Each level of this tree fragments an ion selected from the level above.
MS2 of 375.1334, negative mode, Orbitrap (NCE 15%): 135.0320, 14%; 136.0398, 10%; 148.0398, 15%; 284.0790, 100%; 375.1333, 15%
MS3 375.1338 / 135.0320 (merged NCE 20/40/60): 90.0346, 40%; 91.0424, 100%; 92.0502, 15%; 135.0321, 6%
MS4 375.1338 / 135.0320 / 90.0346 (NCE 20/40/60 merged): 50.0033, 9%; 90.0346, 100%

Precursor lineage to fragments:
C22H19N2O4-, minus C15H14NO2 gives C7H5NO2-, minus CHO2 gives C6H4N-
{"adduct": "[M-H]-", "formula": "C22H20N2O4", "smiles": "COc1cccc(C=NNc2ccccc2C(=O)O)c1OCc1ccccc1"}
